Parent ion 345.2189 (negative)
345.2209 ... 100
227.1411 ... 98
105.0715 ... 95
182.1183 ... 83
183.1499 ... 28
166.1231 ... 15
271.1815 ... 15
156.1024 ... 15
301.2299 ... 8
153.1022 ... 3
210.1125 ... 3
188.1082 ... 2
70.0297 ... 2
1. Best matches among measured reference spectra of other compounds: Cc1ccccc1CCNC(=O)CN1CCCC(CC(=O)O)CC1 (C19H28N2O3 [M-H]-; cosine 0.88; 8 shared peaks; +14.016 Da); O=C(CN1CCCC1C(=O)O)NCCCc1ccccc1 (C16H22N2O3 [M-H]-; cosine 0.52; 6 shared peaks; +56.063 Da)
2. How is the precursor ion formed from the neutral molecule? [M-H]-
3. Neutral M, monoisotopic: 346.2256
4. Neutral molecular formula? C20H30N2O3
5. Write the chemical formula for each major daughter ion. 227.1411 C11H19N2O3-; 182.1183 C10H16NO2-; 105.0715 C8H9-
6. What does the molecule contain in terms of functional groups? carboxylic acid; amide; tertiary amine; benzene ring; piperidine
7. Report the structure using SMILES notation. Cc1ccccc1CCNC(=O)C(C)N1CCCC(CCC(=O)O)C1
8. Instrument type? Bruker timsTOF Pro 2
9. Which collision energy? 40 eV
10. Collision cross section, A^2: 186.4
